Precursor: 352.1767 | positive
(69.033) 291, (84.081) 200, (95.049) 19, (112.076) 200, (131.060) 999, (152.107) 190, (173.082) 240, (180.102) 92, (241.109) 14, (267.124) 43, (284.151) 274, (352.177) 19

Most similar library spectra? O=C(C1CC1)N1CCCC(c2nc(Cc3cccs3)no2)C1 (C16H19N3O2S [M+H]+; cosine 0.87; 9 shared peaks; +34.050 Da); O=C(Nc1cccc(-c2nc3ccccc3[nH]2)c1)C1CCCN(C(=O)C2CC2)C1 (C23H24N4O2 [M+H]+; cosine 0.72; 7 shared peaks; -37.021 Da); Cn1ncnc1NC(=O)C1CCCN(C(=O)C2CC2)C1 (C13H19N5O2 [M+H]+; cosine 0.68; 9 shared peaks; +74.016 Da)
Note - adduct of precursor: [M+H]+
Give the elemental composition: C19H21N5O2
Deduce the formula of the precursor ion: C19H22N5O2+
Structure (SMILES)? O=C(C1CC1)N1CCCC(c2nc(Cc3ccc4[nH]ncc4c3)no2)C1
MS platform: Orbitrap ID-X
Collision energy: NCE 30%
